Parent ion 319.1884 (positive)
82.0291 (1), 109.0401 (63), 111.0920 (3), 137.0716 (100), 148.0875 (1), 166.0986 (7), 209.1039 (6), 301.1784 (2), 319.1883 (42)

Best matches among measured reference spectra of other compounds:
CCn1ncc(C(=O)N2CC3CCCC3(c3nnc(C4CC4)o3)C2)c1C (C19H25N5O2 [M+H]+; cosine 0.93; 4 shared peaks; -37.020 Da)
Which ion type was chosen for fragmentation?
[M+H]+
Give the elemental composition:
C15H22N6O2
Loss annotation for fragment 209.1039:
C6H10N2
What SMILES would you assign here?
CCn1cc(C(=O)NCC2CCC(c3nc(C)n[nH]3)O2)c(C)n1
Instrument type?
Bruker timsTOF Pro 2
Which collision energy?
stepped 20/40/60 eV
Collision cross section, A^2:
179.5
